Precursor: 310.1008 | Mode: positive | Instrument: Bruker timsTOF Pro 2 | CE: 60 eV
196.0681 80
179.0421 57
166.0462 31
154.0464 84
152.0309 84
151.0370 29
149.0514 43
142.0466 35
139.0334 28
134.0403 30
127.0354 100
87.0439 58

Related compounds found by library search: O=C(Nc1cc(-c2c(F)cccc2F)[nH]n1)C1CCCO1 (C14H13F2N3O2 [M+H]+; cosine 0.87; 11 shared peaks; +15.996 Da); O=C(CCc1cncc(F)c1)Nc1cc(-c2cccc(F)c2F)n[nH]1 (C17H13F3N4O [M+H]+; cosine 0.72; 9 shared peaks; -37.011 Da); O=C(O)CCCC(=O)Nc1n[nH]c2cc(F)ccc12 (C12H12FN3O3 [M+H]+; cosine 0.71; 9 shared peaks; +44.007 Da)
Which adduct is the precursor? [M+H]+
Anyone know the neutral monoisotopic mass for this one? 309.0925
Formula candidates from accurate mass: C16H17ClFNO2 (+1.1 ppm), C14H13F2N3O3 (+3.3 ppm), C8H15F4N3O5 (-4.1 ppm), C8H14F2N7O2P (+6.7 ppm), C11H17F2N3O3S (-7.6 ppm); 49 CHNOPSFCl formulas within 10 ppm
Molecular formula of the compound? C14H13F2N3O3
Major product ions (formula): 196.0681 C9H8F2N3+, 179.0421 C9H5F2N2+, 87.0439 C4H7O2+
Substructures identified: amide; benzene ring; pyrazole; aryl fluoride
What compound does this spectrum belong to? N-[5-(2,6-difluorophenyl)-1H-pyrazol-3-yl]-1,4-dioxane-2-carboxamide
What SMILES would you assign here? O=C(Nc1cc(-c2c(F)cccc2F)[nH]n1)C1COCCO1
